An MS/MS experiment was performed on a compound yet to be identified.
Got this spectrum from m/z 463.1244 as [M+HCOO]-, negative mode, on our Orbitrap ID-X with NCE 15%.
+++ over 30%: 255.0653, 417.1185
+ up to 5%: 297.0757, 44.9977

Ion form [M+HCOO]-; neutral M computed as 463.1244 - 44.9982 = 418.1262.
Neutral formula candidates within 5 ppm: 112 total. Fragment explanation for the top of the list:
C15H15FN10O4 0.0 ppm, 100%
C13H23F5O9 -0.1 ppm, 100%
C21H22O9 -0.4 ppm, 100%
C11H20F2N6O9 +0.5 ppm, 100%
Parsimony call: C21H22O9 (-0.4 ppm, RDBE 11) beats C13H23F5O9, which covers the fragments equally but needs more heteroatom kinds.
Product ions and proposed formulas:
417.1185 C21H21O9-, loss of formic acid from the adduct (CH2O2)
297.0757 C17H13O5-, loss of C5H10O6
255.0653 C15H11O4-, loss of C7H12O7
44.9977 CHO2-, loss of C21H22O9
The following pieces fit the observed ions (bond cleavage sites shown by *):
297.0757 *C(O)C(*)Oc1cc(O)c2c(c1)OC(c1ccccc1)CC2=O
255.0653 *Oc1cc(O)c2c(c1)OC(c1ccccc1)CC2=O
Natural-product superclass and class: Shikimates and Phenylpropanoids / Flavonoids / Flavanones
Which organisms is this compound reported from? Viscum articulatum, Viscum coloratum
Compound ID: Pinocembrin-7-O-D-glucoside; molecular formula C21H22O9; SMILES O=C1CC(c2ccccc2)Oc2cc(OC3OC(CO)C(O)C(O)C3O)cc(O)c21
Configuration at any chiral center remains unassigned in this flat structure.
